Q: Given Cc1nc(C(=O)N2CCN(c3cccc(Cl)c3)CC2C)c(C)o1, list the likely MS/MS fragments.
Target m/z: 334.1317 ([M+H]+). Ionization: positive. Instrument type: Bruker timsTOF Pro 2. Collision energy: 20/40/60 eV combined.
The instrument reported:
Dominant (30-100%) | 124.040, 167.082, 334.133
Intermediate (5-30%) | 82.029, 123.056, 181.098, 277.074
Minor (0-5%) | 96.045, 207.113, 209.085, 291.090
CCS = 181.0
